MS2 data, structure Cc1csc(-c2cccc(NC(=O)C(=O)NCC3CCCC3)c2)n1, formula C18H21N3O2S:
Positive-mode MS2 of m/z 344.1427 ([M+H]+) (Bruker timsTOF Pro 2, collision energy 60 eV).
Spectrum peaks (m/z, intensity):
**STRONG (30-100%)** 145.040 [C8H5N2O+],217.044 [C11H9N2OS+]
**MEDIUM (5-30%)** 73.012,119.061 [C7H7N2+],174.038 [C10H8NS+],191.065 [C10H11N2S+]
**WEAK (0-5%)** 147.027,189.049 [C10H9N2S+]
